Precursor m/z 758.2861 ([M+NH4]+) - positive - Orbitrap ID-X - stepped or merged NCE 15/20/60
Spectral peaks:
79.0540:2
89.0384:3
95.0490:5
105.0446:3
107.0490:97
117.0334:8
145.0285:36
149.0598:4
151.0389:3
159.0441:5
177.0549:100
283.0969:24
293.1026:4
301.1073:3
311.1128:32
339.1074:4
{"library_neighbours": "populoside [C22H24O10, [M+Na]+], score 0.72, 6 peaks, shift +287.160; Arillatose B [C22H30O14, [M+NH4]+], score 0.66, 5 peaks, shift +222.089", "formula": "C34H44O18", "fragments": "311.1128 C15H19O7+, 177.0549 C10H9O3+, 145.0285 C9H5O2+, 117.0334 C8H5O+, 107.0490 C7H7O+", "rdbe": "13", "class": "Organooxygen compounds / Carbohydrates and carbohydrate conjugates", "smiles": "C1(O)C(OC(C(=O)OCc2ccc(OC3OC(CO)C(O)C(O)C3O)cc2)C(C)(C)OC(=O)C=Cc2ccc(O)c(OC)c2)OC(CO)C(O)C1O"}
